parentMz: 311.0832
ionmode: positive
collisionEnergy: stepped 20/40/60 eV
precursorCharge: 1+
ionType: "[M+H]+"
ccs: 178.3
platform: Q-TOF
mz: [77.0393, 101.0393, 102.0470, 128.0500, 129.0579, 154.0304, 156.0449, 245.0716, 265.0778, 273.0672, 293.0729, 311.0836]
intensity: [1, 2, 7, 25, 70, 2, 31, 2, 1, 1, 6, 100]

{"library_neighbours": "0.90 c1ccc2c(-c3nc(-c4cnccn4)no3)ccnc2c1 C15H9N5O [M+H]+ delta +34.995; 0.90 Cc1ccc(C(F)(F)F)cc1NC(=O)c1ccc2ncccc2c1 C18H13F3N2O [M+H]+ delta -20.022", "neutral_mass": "310.0754", "formula": "C17H11FN2O3", "precursor_ion": "C17H12FN2O3+", "smiles": "c1cc(C(=O)Nc2cc(C(=O)O)ccc2F)cc2cccnc12"}
